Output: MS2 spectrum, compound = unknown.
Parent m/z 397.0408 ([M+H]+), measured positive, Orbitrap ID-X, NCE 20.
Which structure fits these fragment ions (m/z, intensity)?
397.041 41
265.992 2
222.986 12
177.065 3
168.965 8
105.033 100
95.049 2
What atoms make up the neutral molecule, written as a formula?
C17H13BrN6O
Structure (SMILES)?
Brc1ccccc1Cc1nnn(Cc2noc(-c3ccccc3)n2)n1
